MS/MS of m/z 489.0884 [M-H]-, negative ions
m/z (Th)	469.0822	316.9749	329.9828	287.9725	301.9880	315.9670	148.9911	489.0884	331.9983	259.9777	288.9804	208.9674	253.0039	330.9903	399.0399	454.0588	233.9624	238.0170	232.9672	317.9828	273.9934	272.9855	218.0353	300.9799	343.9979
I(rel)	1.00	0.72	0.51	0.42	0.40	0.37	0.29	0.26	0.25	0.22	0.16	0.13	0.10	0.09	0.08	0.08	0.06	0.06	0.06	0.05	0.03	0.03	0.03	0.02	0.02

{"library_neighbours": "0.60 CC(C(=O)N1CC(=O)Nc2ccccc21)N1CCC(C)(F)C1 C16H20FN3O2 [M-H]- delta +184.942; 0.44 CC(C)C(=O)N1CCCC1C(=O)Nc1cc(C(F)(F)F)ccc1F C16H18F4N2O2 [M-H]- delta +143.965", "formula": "C23H21Cl2FN4O3", "class": "Benzodiazines", "smiles": "C=CC(=O)N1CCC(Oc2cc3c(Nc4ccc(Cl)c(Cl)c4F)ncnc3cc2OC)CC1", "name": "Poziotinib", "instrument": "Orbitrap ID-X, MSn scans merged into one pseudo-MS2", "collision_energy": "merged NCE 20/30/40/60"}
